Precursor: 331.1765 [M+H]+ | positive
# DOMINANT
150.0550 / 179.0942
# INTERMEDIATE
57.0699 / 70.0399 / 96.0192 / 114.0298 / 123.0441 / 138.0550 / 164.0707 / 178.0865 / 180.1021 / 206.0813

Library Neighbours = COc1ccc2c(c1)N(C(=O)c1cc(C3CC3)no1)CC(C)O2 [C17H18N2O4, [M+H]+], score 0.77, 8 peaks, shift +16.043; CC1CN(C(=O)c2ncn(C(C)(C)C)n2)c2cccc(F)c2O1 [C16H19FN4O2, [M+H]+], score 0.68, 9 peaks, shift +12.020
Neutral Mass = 330.1692
Formula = C17H22N4O3
Precursor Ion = C17H23N4O3+
Fragments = 180.1021 C10H14NO2+, 179.0942 C10H13NO2+, 178.0865 C10H12NO2+, 150.0550 C8H8NO2+, 123.0441 C7H7O2+
Smiles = COc1ccc2c(c1)N(C(=O)c1ncn(C(C)(C)C)n1)CC(C)O2
Instrument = Orbitrap ID-X
Collision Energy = NCE 60%
